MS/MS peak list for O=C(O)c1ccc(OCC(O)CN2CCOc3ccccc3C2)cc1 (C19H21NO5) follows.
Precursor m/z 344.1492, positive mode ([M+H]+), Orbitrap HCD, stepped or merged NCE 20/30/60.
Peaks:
strong (>30%): 56.049 [C3H6N+] 98.060 [C5H8NO+] 238.108 [C12H16NO4+] 344.149 [C19H22NO5+]
medium (5-30%): 79.054 [C6H7+] 99.068 [C5H9NO+] 100.075 [C5H10NO+] 105.070 [C8H9+] 133.065 [C9H9O+] 175.039 [C10H7O3+] 206.118 [C12H16NO2+] 236.092 [C12H14NO4+]
